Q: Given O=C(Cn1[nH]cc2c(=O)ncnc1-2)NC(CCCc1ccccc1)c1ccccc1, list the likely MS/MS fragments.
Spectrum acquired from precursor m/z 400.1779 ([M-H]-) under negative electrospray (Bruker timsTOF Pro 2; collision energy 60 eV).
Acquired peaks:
	147.031 1.000 <C6H3N4O->
	135.031 0.438 <C5H3N4O->
	174.019 0.343 <C7H2N4O2->
	120.020 0.271 <C5H2N3O->
	134.023 0.166
	119.012 0.131
	149.047 0.099 <C6H5N4O->
	92.026 0.077
	132.019 0.052 <C6H2N3O->
	121.003 0.051
	79.031 0.050
	146.023 0.047
	122.035 0.041
	172.026 0.040 <C7H2N5O->
	92.002 0.036
	148.014 0.020
Ion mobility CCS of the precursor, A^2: 197.7
